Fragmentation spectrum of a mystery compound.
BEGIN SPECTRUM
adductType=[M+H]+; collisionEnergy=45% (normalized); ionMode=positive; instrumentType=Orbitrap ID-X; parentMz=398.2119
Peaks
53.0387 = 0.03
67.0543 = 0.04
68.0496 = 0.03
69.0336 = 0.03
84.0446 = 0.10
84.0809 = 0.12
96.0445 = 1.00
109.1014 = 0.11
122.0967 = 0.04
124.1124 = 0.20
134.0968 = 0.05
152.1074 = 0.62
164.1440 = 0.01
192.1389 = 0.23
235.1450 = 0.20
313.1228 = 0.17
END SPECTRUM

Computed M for [M+H]+: 398.2119 - 1.0073 = 397.2046
34 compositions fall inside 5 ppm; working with C19H31N3O4S (+2.8 ppm; RDBE 6).
Identify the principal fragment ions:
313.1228 C14H21N2O4S+, loss of piperidine (C5H11N)
235.1450 C13H19N2O2+, loss of C6H13NO2S
192.1389 C12H18NO+, loss of C7H14N2O3S
152.1074 C9H14NO+, loss of C10H18N2O3S
124.1124 C8H14N+, loss of C11H18N2O4S
109.1014 C8H13+, loss of C11H19N3O4S
96.0445 C5H6NO+, loss of C14H26N2O3S
84.0809 C5H10N+, loss of C14H22N2O4S; tetrahydropyridinium (piperidine type)
84.0446 C4H6NO+, loss of C15H26N2O3S
Based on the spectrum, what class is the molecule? Organoheterocyclic compounds > Pyrrolidines > N-acylpyrrolidines
Structure: CC(C)C1C(=O)N(S(C)(=O)=O)C2CCN(C(=O)C=CCN3CCCCC3)C12 (C19H31N3O4S).
